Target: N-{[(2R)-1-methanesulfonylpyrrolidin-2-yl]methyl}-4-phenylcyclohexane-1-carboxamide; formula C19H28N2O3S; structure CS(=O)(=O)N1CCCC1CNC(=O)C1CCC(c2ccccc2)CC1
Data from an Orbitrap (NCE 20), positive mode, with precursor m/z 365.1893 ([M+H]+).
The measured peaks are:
81.0699=3
91.0543=4
159.1169=30
162.0585=6
179.0850=100
365.1894=22
